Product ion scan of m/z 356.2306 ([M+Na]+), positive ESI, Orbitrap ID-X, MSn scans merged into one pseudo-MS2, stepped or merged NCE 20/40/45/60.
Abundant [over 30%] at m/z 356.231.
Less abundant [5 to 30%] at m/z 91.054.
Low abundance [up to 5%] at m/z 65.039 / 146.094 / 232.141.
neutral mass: 333.2416
formula: C19H31N3O2
fragments: 91.054 C7H7+; 65.039 C5H5+
groups: amide
smiles: n1c(C(C)C)noc1C1(NC(=O)CCC2CCCC2)CCCCC1
